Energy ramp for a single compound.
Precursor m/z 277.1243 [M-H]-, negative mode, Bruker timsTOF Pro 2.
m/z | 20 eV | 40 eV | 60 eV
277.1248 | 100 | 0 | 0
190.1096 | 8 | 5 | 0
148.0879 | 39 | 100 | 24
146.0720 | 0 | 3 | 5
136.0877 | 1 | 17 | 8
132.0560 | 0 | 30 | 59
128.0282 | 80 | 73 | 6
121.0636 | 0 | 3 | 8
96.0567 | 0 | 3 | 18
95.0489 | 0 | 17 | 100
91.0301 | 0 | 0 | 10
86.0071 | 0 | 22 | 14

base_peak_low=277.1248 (C12H17N6S-); base_peak_high=95.0489 (C4H5N3-)
Question: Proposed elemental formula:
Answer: C12H18N6S
Question: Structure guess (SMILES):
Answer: CCc1nsc(N2CCCCC2c2n[nH]c(C)n2)n1
